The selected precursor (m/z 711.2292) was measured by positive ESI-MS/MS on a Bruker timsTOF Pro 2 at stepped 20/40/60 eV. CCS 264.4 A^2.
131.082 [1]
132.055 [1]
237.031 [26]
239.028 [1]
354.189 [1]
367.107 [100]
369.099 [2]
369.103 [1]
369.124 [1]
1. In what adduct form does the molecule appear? [2M+Na]+
2. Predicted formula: C18H20N2O3S
3. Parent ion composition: C36H40N4NaO6S2+
4. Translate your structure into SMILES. c1(NC(C)=O)ccc(S(=O)(=O)NC2CCc3cc(C)ccc32)cc1
